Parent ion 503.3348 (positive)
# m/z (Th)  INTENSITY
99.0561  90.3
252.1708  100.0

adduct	[2M+H]+
formula	C13H21N3O2
smiles	CCCC1(CNC(=O)NCc2ccon2)CCC1
instrument	Bruker timsTOF Pro 2
collision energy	20 eV
ccs	227.3
